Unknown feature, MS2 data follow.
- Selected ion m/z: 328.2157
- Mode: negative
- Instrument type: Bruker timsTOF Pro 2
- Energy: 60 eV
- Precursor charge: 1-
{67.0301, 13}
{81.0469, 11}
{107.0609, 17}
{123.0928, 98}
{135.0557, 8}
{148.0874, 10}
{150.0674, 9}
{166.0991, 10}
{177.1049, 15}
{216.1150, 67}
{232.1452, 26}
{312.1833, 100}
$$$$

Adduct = [M-H]-
Neutral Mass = 329.2216
Precursor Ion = C18H26N5O-
Fragments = 312.1833 C17H22N5O-; 232.1452 C13H18N3O-; 216.1150 C12H14N3O-; 123.0928 C7H11N2-; 107.0609 C6H7N2-
Formula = C18H27N5O
Rdbe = 8
Groups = amide, piperidine, imidazole, pyrazole
Name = 1-(3-tert-butyl-1H-pyrazole-5-carbonyl)-2-(1-ethyl-1H-imidazol-2-yl)piperidine
Smiles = CCn1ccnc1C1CCCCN1C(=O)c1cc(C(C)(C)C)n[nH]1
